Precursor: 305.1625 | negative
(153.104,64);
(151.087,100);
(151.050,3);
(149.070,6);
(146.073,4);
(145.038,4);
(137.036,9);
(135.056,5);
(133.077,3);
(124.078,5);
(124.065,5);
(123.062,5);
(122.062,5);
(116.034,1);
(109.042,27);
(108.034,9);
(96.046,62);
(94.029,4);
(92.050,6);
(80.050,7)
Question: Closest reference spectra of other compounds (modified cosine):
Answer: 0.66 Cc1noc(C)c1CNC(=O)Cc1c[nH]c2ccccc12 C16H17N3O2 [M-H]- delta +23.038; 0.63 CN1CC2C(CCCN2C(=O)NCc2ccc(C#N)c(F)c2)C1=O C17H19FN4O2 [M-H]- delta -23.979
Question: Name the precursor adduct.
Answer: [M-H]-
Question: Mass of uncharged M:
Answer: 306.1692
Question: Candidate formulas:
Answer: C15H22N4O3 (+1.9 ppm), C14H26O7 (+6.3 ppm), C13H21F3N4O (+9.9 ppm), C10H20F2N8O (-9.9 ppm); 16 CHNOPSFCl formulas within 10 ppm
Question: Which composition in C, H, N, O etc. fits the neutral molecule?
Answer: C15H22N4O3
Question: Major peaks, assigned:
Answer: 153.104 C8H13N2O-, 151.087 C8H11N2O-, 137.036 C6H5N2O2-, 109.042 C5H5N2O-, 96.046 C5H6NO-
Question: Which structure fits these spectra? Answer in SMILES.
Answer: C1CC2C(=O)N(C)CC2N(C(=O)Nc2c(C)noc2CC)C1
Question: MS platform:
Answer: Bruker timsTOF Pro 2
Question: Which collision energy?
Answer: 60 eV
Question: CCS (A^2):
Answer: 176.0
